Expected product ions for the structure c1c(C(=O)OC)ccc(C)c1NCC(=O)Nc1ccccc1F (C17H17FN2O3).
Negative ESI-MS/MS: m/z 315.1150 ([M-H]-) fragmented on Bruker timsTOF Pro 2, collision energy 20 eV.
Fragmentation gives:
S [above 30% of base peak]: [118.0300; 315.1154]
M [5-30%]: [108.0458; 110.0413; 188.0717; 204.0667; 295.1100]
W [below 5%]: [145.0402]
CCS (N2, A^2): 178.8
